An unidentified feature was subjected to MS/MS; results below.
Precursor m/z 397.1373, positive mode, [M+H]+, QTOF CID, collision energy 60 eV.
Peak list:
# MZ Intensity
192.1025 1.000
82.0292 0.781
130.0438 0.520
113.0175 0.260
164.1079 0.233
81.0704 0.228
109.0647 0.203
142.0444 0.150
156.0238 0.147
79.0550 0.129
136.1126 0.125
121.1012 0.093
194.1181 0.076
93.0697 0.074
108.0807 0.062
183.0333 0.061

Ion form [M+H]+; neutral M computed as 397.1373 - 1.0073 = 396.1300.
At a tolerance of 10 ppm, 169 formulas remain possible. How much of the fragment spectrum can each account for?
C17H22ClFN6S +0.3 ppm, 100%
C14H25FN4O4S2 -0.3 ppm, 100%
C19H19F3N2O4 +0.8 ppm, 100%
C14H17FN8O5 -1.4 ppm, 100%
C17H24N4O3S2 +2.6 ppm, 100%
C17H24N4O3S2 and C19H19F3N2O4 tie on the fragments. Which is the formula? C17H24N4O3S2 (+2.6 ppm, RDBE 8).
So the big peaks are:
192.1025 C11H14NO2+, loss of C6H11N3OS2
164.1079 C10H14NO+, loss of C7H11N3O2S2
156.0238 C5H6N3OS+, loss of C12H19NO2S
142.0444 C5H8N3S+, loss of C12H17NO3S
130.0438 C4H8N3S+, loss of C13H17NO3S
113.0175 C4H5N2S+, loss of C13H20N2O3S
109.0647 C7H9O+, loss of C10H16N4O2S2
82.0292 C4H4NO+, loss of C13H21N3O2S2
81.0704 C6H9+, loss of C11H16N4O3S2
With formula C17H24N4O3S2, the structure that explains the spectrum is CCc1nnc(NC(=O)C(CCSC)N2C(=O)C3CCCCC3C2=O)s1.
